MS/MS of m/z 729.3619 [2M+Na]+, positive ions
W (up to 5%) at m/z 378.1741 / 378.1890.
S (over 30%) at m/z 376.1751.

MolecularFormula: C19H23N5O2
Fragment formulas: 376.1751 C19H23N5NaO2+
MS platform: Bruker timsTOF Pro 2
Energy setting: 40 eV
Collision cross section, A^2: 268.2
